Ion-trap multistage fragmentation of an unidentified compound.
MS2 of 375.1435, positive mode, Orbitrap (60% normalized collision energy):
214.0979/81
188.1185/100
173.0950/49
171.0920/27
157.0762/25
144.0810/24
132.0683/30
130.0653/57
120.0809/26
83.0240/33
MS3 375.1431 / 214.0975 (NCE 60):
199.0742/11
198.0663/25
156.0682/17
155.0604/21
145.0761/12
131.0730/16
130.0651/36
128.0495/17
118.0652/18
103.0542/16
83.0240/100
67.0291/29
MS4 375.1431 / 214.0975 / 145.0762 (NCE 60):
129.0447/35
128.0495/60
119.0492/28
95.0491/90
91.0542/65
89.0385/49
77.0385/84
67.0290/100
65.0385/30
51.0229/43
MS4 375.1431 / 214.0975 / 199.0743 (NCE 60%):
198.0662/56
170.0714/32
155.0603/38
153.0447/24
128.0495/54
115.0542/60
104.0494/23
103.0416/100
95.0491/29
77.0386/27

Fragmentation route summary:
C19H18F3N4O+, minus C7H6F3N gives C12H12N3O+, minus CH3 gives C11H9N3O+
Q: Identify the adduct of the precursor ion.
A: [M+H]+
Q: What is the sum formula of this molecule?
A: C19H17F3N4O
Q: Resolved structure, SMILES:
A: Cc1nn(C)c(NC(=O)NCc2cc(F)c(F)c(F)c2)c1-c1ccccc1
